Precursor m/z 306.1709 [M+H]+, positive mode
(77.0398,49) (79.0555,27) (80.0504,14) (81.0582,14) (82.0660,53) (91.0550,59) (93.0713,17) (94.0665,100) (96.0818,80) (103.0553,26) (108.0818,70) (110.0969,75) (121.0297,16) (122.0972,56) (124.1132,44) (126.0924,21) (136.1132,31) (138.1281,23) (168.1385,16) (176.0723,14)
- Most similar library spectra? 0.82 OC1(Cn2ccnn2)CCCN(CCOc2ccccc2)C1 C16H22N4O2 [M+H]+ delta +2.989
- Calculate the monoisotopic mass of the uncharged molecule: 305.1627
- Write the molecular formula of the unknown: C17H23NO4
- Characteristic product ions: 77.0398 = phenyl
- Connectivity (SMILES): CC1(C)CN(CCOc2cccc(C(=O)O)c2)C2COCC21
- What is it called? rac-3-{2-[(3aR,6aS)-3,3-dimethyl-hexahydro-1H-furo[3,4-b]pyrrol-1-yl]ethoxy}benzoic acid
- Instrument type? Bruker timsTOF Pro 2
- Collision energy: 60 eV
- CCS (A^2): 173.8
